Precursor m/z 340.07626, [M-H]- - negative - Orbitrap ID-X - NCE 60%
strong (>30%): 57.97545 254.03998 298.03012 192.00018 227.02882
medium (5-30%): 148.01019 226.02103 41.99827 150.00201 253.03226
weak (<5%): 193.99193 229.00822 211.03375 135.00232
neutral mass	341.0834
candidate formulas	C17H15N3O3S (+0.4 ppm), C8H19Cl2F2N5O3 (+0.7 ppm), C10H21ClN5O2PS (-2.0 ppm), C12H15F4N3O2S (+4.2 ppm); 44 CHNOPSFCl formulas within 5 ppm
formula	C17H15N3O3S
neutral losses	C3H6 (propene) to 298.03012
diagnostic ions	41.99827 = cyanate
smiles	CC(C)OC(=O)c1ccc2nc(NC(=O)c3cccnc3)sc2c1
